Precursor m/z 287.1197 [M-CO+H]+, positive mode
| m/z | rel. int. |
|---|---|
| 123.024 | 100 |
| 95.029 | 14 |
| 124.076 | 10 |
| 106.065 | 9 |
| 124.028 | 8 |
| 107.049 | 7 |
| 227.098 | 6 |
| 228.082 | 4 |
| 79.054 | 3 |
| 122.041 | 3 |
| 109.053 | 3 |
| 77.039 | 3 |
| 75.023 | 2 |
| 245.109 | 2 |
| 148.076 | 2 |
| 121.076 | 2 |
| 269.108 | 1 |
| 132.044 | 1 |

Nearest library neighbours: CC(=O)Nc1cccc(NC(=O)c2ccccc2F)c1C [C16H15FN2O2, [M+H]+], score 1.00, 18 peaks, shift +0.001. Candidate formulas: C14H16F2N2O4 (-1.5 ppm), C9H16F6N2O3 (+2.6 ppm), C14H20Cl2N4 (+2.7 ppm), C15H12F2N6 (-5.8 ppm); 53 CHNOPSFCl formulas within 10 ppm. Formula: C14H16F2N2O4. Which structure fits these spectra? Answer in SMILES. CC(C)N(CC(=O)O)C(=O)CNC(=O)c1ccc(F)cc1F. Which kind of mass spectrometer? Bruker timsTOF Pro 2. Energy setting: 40 eV. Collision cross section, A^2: 162.7.
